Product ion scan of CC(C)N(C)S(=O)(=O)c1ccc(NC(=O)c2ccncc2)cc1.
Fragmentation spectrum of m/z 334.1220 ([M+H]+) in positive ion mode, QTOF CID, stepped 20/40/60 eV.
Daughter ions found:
79.042 0.23 "C5H5N+"
106.029 0.31 "C6H4NO+"
169.077 0.14 "C11H9N2+"
197.072 0.62 "C12H9N2O+"
198.079 0.50 "C12H10N2O+"
261.033 0.55 "C12H9N2O3S+"
292.075 1.00 "C13H14N3O3S+"
334.123 0.18 "C16H20N3O3S+"
Collision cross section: 188.6
